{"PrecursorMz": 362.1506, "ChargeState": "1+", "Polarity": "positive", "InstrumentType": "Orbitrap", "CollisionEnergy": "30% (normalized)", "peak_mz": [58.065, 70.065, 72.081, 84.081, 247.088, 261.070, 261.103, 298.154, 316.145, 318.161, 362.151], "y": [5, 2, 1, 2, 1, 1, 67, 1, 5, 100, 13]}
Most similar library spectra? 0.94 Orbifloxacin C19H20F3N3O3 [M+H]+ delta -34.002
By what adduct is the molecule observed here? [M+H]+
Which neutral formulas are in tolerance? C14H19N9OS (0.0 ppm), C18H20FN3O4 (-1.3 ppm), C11H20FN9O2S (-3.2 ppm), C15H21F2N3O5 (-4.4 ppm); 41 CHNOPSFCl formulas within 5 ppm
Which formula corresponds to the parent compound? C18H20FN3O4
For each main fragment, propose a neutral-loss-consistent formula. 318.161 C17H21FN3O2+; 316.145 C17H19FN3O2+; 261.103 C14H14FN2O2+; 58.065 C3H8N+
Record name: Levofloxacin
Please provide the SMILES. CC1COc2c(N3CCN(C)CC3)c(F)cc3c(=O)c(C(=O)O)cn1c23
